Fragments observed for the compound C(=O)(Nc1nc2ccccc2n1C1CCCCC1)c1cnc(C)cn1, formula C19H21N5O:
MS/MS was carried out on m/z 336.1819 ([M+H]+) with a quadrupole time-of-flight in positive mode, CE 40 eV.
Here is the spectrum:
abundant (>30%):
93.0454 [C5H5N2+]	95.0610 [C5H7N2+]	121.0407 [C6H5N2O+]	160.0516 [C8H6N3O+]	254.1041 [C13H12N5O+]
less abundant (5-30%):
83.0858 [C6H11+]	135.0561	236.0934 [C13H10N5+]
low abundance (<5%):
66.0343	134.0711 [C7H8N3+]
